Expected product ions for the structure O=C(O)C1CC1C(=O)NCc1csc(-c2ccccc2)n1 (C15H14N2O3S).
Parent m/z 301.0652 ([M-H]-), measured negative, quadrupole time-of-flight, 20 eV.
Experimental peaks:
**ABUNDANT, above 30% of base peak** 257.0759,301.0661
**LESS ABUNDANT, 5-30%** 154.0328,189.0488,283.0554
**LOW ABUNDANCE, below 5%** 110.0248,188.0417
CCS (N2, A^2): 176.8
